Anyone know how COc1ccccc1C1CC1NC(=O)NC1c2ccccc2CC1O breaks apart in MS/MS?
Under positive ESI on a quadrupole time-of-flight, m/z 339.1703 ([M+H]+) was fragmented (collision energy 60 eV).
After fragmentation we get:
major (above 30% of base peak) at m/z 91.055 105.070 133.065.
moderate (5-30%) at m/z 115.055 79.054 103.055 77.039 132.057 131.050 108.057 132.081.
CCS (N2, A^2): 181.6
